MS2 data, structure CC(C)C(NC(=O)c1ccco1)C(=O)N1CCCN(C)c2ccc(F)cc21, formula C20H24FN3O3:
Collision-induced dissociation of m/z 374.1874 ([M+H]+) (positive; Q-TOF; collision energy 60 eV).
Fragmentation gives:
peak_list = [(95.0134, 100), (166.0902, 15), (137.0517, 8), (153.0832, 7), (138.0592, 5)]
Collision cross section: 184.2
